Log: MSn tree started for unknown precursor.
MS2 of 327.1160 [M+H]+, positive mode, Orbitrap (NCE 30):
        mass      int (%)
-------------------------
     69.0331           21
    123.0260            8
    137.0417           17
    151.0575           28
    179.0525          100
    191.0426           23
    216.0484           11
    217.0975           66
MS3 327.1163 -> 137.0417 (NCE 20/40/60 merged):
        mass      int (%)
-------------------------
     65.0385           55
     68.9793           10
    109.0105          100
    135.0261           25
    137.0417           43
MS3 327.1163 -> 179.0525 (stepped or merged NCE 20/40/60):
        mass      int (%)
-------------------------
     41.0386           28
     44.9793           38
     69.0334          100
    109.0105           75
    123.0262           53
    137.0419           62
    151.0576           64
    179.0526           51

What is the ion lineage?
C18H19N2O2S+ -(C10H10N2O2)-> C8H9S+
C18H19N2O2S+ -(C8H8N2O)-> C10H11OS+
Chemical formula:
C18H18N2O2S
Structure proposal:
O=C1CN(C(=O)CCCSc2ccccc2)c2ccccc2N1
